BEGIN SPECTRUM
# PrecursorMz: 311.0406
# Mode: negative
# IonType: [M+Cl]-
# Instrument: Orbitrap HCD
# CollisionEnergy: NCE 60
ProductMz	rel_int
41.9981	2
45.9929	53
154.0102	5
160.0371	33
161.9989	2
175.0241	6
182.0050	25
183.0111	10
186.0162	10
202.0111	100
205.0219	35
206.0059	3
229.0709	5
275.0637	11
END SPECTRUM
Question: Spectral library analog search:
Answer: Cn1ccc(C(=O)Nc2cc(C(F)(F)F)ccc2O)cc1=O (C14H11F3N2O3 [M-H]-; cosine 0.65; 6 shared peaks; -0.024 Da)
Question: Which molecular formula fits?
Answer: C11H11F3N2O3
Question: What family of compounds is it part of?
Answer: Benzene and substituted derivatives / Trifluoromethylbenzenes
Question: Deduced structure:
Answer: CC(C)C(=O)Nc1ccc([N+](=O)[O-])c(C(F)(F)F)c1
Question: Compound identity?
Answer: flutamide
